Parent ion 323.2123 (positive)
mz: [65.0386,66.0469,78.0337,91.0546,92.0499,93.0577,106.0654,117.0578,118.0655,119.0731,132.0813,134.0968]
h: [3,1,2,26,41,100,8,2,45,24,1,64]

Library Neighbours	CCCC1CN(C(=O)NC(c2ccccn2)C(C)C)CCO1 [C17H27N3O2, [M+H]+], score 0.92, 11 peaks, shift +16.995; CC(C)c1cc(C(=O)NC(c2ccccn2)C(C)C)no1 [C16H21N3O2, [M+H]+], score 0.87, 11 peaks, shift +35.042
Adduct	[M+H]+
Candidate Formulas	C13H28ClFN6 (+0.7 ppm), C21H26N2O (+1.6 ppm), C18H27FN2O2 (-2.0 ppm), C11H24F2N8O (+2.8 ppm), C17H32ClFO2 (-7.6 ppm); 17 CHNOPSFCl formulas within 10 ppm
Formula	C21H26N2O
Smiles	c1ccnc(C(CCC)C(=O)NCC2(c3ccccc3)CCC2)c1
Name	N-[(1-phenylcyclobutyl)methyl]-2-(pyridin-2-yl)pentanamide
Instrument	Bruker timsTOF Pro 2
Collision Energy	60 eV
Ccs	181.5
